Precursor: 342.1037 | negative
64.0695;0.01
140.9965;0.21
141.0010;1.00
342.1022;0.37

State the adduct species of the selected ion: [M-H]-. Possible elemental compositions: C24H13N3 (+0.1 ppm), C12H20ClF2N3O4 (-0.2 ppm), C16H17N5O2S (+2.0 ppm), C8H13F4N9O2 (-5.4 ppm), C9H17F3N7O2P (-6.9 ppm); 72 CHNOPSFCl formulas within 10 ppm. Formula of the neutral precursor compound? C16H17N5O2S. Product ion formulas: 141.0010 C6H5O2S-. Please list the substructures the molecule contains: sulfonamide; benzene ring; pyrazole; pyrimidine. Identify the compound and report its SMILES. n1c(C)cc(NS(=O)(=O)c2ccccc2)n1-c1nc(C)cc(C)n1. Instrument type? Bruker timsTOF Pro 2. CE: 40 eV. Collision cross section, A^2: 265.7.
